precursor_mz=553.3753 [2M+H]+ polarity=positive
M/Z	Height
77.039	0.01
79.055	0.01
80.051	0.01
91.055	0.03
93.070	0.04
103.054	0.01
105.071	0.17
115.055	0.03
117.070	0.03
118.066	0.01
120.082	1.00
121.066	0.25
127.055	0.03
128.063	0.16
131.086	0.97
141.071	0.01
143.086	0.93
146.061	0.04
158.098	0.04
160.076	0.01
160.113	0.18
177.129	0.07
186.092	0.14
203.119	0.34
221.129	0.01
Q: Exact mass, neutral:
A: 276.1838
Q: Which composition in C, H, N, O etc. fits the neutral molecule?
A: C16H24N2O2
Q: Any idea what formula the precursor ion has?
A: C32H49N4O4+
Q: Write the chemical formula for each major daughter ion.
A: 203.119 C12H15N2O+; 160.113 C11H14N+; 143.086 C11H11+; 131.086 C10H11+; 128.063 C10H8+; 121.066 C8H9O+; 120.082 C8H10N+; 105.071 C8H9+
Q: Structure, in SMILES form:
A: C(NC(=O)NCC=C)c1cccc(COC(C)(C)C)c1
Q: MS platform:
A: Bruker timsTOF Pro 2
Q: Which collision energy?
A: 60 eV
Q: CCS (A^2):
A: 233.4
